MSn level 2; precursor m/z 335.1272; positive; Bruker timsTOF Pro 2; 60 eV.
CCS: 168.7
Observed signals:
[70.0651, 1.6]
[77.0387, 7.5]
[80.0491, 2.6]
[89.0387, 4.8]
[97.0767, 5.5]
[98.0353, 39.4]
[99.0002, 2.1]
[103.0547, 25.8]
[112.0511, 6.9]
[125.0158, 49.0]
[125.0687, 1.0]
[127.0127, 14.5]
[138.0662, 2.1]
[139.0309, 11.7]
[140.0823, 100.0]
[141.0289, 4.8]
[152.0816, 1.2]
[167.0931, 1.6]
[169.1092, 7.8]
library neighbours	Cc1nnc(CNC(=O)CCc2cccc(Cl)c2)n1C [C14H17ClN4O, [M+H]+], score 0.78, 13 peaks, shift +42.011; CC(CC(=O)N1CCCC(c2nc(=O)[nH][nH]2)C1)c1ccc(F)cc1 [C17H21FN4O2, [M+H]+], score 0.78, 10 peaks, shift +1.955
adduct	[M+H]+
formula	C16H19ClN4O2
precursor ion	C16H20ClN4O2+
diagnostic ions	125.0158 = chlorobenzyl, 77.0387 = phenyl
smiles	C(=O)(CCc1ccc(Cl)cc1)N1CCCC(c2nc(=O)[nH][nH]2)C1
